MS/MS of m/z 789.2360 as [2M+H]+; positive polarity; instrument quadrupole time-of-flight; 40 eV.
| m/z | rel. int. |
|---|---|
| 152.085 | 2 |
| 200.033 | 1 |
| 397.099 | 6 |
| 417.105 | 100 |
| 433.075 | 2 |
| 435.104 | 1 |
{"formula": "C19H17F3N2O4", "name": "1-{[6-(difluoromethoxy)-1,3-dioxaindan-5-yl]methyl}-3-[(1R,2S)-2-(3-fluorophenyl)cyclopropyl]urea", "smiles": "O=C(NCc1cc2c(cc1OC(F)F)OCO2)NC1CC1c1cccc(F)c1"}
